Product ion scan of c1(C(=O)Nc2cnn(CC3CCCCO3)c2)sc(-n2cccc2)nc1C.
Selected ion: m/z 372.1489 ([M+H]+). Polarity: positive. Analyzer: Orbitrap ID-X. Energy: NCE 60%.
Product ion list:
+++, > 30 %:
43.0178 / 79.0541 / 81.0697 / 163.0325 / 191.0274
++, 5–30 %:
53.0385 / 55.0541 / 57.0334 / 73.0105 / 122.0058 / 165.0481 / 274.0764
